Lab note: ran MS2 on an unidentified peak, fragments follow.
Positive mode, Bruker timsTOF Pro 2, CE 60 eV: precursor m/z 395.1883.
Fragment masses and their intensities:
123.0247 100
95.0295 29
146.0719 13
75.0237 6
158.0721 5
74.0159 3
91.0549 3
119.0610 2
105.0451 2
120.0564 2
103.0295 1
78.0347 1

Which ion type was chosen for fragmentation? [M+H]+. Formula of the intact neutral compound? C22H23FN4O2. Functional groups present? amide, nitrile, benzene ring, pyridine, piperidine, aryl fluoride. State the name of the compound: rac-2-{[(2R,3S)-2-[1-(2-fluorobenzoyl)piperidin-4-yl]oxolan-3-yl]amino}pyridine-3-carbonitrile. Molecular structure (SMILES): N#Cc1cccnc1NC1CCOC1C1CCN(C(=O)c2ccccc2F)CC1.
